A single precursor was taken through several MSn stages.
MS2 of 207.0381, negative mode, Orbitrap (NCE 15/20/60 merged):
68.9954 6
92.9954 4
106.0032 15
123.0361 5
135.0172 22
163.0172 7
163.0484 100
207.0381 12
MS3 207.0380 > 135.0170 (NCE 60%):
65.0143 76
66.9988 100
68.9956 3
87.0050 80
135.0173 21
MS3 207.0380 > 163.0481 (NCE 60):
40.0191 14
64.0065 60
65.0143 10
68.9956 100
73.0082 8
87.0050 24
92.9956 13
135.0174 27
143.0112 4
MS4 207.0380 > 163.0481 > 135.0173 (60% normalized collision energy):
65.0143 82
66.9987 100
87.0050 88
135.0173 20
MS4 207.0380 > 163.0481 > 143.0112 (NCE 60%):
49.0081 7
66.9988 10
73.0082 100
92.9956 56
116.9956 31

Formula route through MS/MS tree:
C7H6F3N2O2- -(C3H4O2)-> C4H2F3N2-
C7H6F3N2O2- -(CO2)-> C6H6F3N2- -(C2H4)-> C4H2F3N2-
Adduct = [M-H]-
Formula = C7H7F3N2O2
Smiles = CCn1cc(C(=O)O)c(C(F)(F)F)n1
